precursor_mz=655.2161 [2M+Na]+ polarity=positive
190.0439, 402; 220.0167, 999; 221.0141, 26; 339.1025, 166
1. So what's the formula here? C18H20O3S
2. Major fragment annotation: 339.1025 C18H20NaO3S+; 220.0167 C9H9NaO3S+
3. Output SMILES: c1cc(CS(=O)Cc2cc(C)ccc2C)c2c(c1)OCCO2
4. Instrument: Bruker timsTOF Pro 2
5. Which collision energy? 60 eV
6. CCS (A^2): 296.4
